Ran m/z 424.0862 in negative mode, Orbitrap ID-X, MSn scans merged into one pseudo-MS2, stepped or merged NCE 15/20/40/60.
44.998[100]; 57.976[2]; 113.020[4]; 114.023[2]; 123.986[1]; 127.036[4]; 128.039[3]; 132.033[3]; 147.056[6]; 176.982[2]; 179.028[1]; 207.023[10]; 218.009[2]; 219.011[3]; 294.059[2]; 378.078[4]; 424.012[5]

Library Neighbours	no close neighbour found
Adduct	[M+HCOO]-
Formula	C16H18ClN5O2S
Precursor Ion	C17H19ClN5O4S-
Smiles	Cc1cnc2n(c1=O)C(CC(=O)N1CC(Cn3cc(Cl)cn3)C1)CS2
